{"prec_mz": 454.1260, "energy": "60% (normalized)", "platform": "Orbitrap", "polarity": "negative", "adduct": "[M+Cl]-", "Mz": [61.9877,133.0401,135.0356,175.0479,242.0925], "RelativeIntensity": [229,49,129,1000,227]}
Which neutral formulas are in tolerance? C14H22FN7O7 (+0.3 ppm), C20H20F3N5O2 (-0.7 ppm), C13H29N3O10S (-1.8 ppm); 70 CHNOPSFCl formulas within 5 ppm. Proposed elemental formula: C20H20F3N5O2. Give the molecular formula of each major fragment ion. 133.0401 C7H5N2O-. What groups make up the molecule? amide; pyridine; piperidine; furan; pyrazole; trifluoromethyl. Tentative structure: CN(c1ncccc1C(F)(F)F)C1CCCN(C(=O)c2cc(-c3ccco3)[nH]n2)C1.
